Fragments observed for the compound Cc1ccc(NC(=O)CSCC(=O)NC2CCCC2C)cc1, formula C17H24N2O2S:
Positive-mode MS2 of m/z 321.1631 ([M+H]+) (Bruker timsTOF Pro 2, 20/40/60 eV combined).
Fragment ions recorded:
**large** 214.090; 186.095; 120.081; 104.017
**medium** 321.164; 194.064; 132.012; 83.086
CCS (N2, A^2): 185.4
